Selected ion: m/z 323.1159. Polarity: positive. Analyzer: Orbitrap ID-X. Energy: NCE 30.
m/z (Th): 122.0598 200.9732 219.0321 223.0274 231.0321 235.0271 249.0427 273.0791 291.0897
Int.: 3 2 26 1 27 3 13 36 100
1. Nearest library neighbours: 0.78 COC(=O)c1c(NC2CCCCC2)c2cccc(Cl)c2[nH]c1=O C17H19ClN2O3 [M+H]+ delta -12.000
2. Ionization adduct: [M+H]+
3. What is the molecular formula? C16H19ClN2O3
4. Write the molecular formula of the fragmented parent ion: C16H20ClN2O3+
5. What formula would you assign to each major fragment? 291.0897 C15H16ClN2O2+; 273.0791 C15H14ClN2O+; 249.0427 C12H10ClN2O2+; 231.0321 C12H8ClN2O+; 219.0321 C11H8ClN2O+
6. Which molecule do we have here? METHYL 8-CHLORO-4-[(3-METHYLBUTYL)AMINO]-2-OXO-1,2-DIHYDROQUINOLINE-3-CARBOXYLATE
7. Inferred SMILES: Clc1cccc2c(NCCC(C)C)c(C(=O)OC)c(=O)[nH]c12
